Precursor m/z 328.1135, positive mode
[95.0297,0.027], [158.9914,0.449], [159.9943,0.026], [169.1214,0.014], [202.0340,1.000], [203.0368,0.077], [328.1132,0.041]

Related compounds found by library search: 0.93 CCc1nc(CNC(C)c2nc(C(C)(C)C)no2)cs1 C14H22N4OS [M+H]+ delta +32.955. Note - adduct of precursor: [M+H]+. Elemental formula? C14H18FN3O3S. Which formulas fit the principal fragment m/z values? 202.0340 C8H9FNO2S+, 158.9914 C6H4FO2S+. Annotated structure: CN(Cc1noc(C(C)(C)C)n1)S(=O)(=O)c1ccc(F)cc1. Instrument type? Bruker timsTOF Pro 2. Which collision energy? 20 eV. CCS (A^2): 172.0.
